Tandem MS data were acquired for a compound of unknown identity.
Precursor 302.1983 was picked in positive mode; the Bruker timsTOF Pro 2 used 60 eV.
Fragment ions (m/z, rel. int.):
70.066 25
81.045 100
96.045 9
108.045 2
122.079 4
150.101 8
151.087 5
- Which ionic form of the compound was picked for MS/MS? [M+H]+
- Neutral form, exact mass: 301.1903
- Which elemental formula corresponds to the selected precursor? C16H24N5O+
- Main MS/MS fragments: 151.087 C8H11N2O+, 150.101 C8H12N3+, 96.045 C5H6NO+, 81.045 C4H5N2+, 70.066 C4H8N+
- Suggest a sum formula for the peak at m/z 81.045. C4H5N2+
- Going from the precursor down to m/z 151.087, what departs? C8H13N3
- Diagnostic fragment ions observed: 70.066 = pyrrolinium (proline/pyrrolidine immonium)
- What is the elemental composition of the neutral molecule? C16H23N5O
- IHD? 8
- Please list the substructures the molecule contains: tertiary amine; pyridine; pyrrolidine; imidazole
- Give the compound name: {[4-({1-[(1H-imidazol-4-yl)methyl]pyrrolidin-3-yl}oxy)pyridin-2-yl]methyl}dimethylamine
- What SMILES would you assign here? CN(C)Cc1cc(OC2CCN(Cc3c[nH]cn3)C2)ccn1
